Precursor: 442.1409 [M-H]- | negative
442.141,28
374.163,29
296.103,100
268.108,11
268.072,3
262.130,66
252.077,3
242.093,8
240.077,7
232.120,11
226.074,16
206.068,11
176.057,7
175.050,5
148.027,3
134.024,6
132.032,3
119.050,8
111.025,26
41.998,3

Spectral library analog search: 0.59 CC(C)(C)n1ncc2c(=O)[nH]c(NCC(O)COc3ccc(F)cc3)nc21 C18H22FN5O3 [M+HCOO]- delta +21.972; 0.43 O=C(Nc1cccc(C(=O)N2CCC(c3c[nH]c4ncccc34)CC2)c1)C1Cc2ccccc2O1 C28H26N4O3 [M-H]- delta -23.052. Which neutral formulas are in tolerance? C25H21N3O5 (+0.1 ppm), C17H28ClF6NOS (-0.6 ppm), C23H26NO6P (-3.6 ppm), C10H19F6N9O4 (+4.0 ppm), C15H22ClF4N7O2 (+5.0 ppm); 109 CHNOPSFCl formulas within 5 ppm. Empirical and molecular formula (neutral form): C25H21N3O5. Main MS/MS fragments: 296.103 C16H14N3O3-, 268.108 C15H14N3O2-, 119.050 C8H7O-. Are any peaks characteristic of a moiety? 41.998 = cyanate. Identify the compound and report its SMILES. CC1Oc2ccc(NC(=O)c3cccc(NC(=O)C4Cc5ccccc5O4)c3)cc2NC1=O. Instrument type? Orbitrap ID-X. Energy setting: merged NCE 20/30/60.
